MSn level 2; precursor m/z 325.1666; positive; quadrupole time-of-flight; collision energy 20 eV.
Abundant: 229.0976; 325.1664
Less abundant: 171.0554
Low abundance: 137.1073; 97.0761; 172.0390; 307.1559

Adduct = [M+H]+
Formula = C18H20N4O2
Fragments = 229.0976 C13H13N2O2+, 171.0554 C10H7N2O+, 137.1073 C8H13N2+
Smiles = c1(C)cc(C)nn1CC(C)NC(=O)c1cc2ccccc2c(=O)[nH]1
